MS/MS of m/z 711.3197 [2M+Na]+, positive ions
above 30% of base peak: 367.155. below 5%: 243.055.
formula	C18H21FN4O2
rdbe	10
instrument	Bruker timsTOF Pro 2
collision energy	20/40/60 eV combined
ccs	270.8
